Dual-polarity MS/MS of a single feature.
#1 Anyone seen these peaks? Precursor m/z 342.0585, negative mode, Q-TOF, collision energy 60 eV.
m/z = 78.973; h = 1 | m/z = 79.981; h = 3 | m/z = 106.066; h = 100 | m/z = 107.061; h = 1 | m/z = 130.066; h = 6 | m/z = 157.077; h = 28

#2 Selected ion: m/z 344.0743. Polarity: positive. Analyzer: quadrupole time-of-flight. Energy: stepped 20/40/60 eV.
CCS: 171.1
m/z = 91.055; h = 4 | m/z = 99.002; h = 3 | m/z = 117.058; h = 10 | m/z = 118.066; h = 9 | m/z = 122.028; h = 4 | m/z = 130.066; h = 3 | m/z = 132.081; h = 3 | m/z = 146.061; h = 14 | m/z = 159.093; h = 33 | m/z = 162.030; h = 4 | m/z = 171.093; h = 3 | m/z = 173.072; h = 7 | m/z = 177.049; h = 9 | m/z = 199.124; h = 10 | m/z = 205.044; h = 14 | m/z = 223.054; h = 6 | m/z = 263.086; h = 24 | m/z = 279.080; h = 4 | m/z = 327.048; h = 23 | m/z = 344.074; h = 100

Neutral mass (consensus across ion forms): 343.0658 from 342.0585 as [M-H]-; 343.0670 from 344.0743 as [M+H]+
FORMULA: C13H17N3O4S2
FRAGMENTS: from the [M+H]+ precursor, 327.048 C13H15N2O4S2+; 263.086 C13H15N2O2S+; 205.044 C10H9N2OS+; 177.049 C9H9N2S+; 159.093 C10H11N2+
SMILES: Cc1cccc(-n2ccnc2S(=O)(=O)CCCS(N)(=O)=O)c1
